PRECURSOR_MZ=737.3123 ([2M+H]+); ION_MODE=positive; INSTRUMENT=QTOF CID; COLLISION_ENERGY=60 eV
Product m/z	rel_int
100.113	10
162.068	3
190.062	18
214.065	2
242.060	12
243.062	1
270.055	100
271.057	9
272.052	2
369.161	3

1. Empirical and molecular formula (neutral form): C16H24N4O4S
2. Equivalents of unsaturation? 7
3. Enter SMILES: C=C(C)CN(CC)C(=O)Cn1cnc2c(c1=O)CCN(S(C)(=O)=O)C2
